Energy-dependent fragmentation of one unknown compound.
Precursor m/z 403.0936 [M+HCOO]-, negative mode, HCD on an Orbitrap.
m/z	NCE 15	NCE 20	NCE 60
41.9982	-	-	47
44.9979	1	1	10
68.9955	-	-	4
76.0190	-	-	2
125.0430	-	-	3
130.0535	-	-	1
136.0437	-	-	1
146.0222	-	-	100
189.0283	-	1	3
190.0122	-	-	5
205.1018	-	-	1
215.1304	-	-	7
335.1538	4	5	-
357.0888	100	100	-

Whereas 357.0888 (C16H16F3N2O2S-) is the most intense fragment under gentle conditions, 146.0222 (C6H3F3N-) prevails under harsh ones.
{"formula": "C16H17F3N2O2S", "smiles": "O=C(NCCC(CCO)c1cccs1)c1ccc(C(F)(F)F)nc1"}
